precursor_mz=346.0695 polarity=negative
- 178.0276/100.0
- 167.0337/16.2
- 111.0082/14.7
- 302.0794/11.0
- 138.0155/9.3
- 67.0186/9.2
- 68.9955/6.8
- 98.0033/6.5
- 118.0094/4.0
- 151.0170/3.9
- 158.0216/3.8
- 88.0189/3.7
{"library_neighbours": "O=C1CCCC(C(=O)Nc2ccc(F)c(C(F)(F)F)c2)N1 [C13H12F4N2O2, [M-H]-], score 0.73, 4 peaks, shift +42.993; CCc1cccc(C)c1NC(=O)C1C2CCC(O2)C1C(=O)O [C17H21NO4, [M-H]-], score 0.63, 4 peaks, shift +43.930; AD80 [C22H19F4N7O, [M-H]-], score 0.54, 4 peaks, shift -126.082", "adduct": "[M-H]-", "formula": "C15H13F4NO4", "fragments": "302.0794 C14H12F4NO2-; 178.0276 C7H4F4N-; 111.0082 C5H3O3-", "smiles": "O=C(O)C1C2CCC(O2)C1C(=O)Nc1ccc(F)c(C(F)(F)F)c1", "instrument": "Orbitrap ID-X, MSn scans merged into one pseudo-MS2", "collision_energy": "NCE 20/30/40/60 merged"}
